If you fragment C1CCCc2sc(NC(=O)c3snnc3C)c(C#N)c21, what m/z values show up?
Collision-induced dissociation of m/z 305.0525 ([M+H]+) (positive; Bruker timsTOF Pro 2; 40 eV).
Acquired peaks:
strong (>30%): 101.0171 [C3H5N2S+] 150.0376 [C8H8NS+] 177.0485 [C9H9N2S+] 205.0441 [C10H9N2OS+]
medium (5-30%): 70.9951 98.9904 100.0088 [C3H4N2S+] 122.0061 [C6H4NS+] 143.0603 144.0675 162.9967 [C7H3N2OS+] 188.0406 [C10H8N2S+] 189.0492 [C10H9N2S+] 215.0633 216.0345 243.0595
